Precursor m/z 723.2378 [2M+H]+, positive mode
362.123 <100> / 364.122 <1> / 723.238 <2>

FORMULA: C19H20FNO3S
INSTRUMENT: Bruker timsTOF Pro 2
COLLISION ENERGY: 20 eV
CCS: 247.3
